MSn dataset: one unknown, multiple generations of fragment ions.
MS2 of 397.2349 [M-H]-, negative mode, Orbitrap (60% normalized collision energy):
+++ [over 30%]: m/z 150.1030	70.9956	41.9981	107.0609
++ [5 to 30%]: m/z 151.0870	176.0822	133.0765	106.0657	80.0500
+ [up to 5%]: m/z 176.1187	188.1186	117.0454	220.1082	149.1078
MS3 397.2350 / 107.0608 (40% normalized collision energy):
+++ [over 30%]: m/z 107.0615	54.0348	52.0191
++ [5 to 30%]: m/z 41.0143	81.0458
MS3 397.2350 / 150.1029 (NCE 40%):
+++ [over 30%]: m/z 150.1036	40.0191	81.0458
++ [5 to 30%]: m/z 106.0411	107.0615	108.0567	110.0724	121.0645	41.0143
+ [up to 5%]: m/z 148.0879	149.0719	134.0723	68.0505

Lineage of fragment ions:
C21H29N6O2-, minus C15H22N4O2 gives C6H7N2-
C21H29N6O2-, minus C13H17N3O2 gives C8H12N3-
FORMULA: C21H30N6O2
SMILES: Cc1cc(N2CCN(C(=O)c3n[nH]c4c3CC(C)OC4C)CC2)nc(C(C)C)n1
